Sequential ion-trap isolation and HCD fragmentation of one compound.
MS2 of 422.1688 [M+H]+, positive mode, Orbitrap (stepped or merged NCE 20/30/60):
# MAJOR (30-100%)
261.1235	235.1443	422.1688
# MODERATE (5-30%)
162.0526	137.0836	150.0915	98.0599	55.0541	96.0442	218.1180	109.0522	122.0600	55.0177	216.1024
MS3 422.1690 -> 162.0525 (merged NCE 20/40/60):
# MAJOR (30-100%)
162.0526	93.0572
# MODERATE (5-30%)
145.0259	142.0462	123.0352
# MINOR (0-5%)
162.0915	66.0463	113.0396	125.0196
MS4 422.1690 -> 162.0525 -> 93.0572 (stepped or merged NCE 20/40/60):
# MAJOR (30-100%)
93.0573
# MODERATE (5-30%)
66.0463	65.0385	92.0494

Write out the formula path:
C21H23F3N3O3+ -(C14H16N2O3)-> C7H7F3N+ -(CF3)-> C6H7N+
1. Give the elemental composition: C21H22F3N3O3
2. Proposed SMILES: c1(NC(=O)NCC2CC(=O)N(c3ccc(OCC)cc3)C2)ccc(C(F)(F)F)cc1
